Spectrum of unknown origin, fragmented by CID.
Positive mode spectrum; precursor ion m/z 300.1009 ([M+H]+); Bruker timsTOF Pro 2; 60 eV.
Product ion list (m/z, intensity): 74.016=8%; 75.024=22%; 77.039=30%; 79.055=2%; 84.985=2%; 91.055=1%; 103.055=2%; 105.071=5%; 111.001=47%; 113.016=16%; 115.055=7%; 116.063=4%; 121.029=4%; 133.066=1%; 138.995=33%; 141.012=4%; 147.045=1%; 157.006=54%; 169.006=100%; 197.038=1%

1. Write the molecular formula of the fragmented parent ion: C14H19ClNO4+
2. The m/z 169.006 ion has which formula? C8H6ClO2+
3. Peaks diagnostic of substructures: 77.039 = phenyl
4. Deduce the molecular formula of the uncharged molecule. C14H18ClNO4
5. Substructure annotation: carboxylic acid; tertiary amine; benzene ring; aryl chloride
6. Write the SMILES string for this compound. C1COc2cc(CN(C)CCC(=O)O)cc(Cl)c2OC1
